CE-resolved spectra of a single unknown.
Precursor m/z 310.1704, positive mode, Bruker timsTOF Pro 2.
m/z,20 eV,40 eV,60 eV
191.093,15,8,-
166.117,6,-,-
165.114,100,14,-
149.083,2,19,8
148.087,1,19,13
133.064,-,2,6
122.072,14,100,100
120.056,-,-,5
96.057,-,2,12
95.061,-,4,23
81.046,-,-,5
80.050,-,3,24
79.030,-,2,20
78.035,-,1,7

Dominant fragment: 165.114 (C8H13N4+) at low energy, 122.072 (C6H8N3+) at high energy.
Adduct	[M+H]+
Fragments	191.093 C9H11N4O+; 165.114 C8H13N4+; 149.083 C7H9N4+; 148.087 C8H10N3+; 122.072 C6H8N3+; 96.057 C4H6N3+; 95.061 C5H7N2+; 80.050 C5H6N+
Formula	C14H23N5OS
Smiles	CCC(CSC)NC(=O)N1CCN(c2ncccn2)CC1
Name	N-[1-(methylsulfanyl)butan-2-yl]-4-(pyrimidin-2-yl)piperazine-1-carboxamide
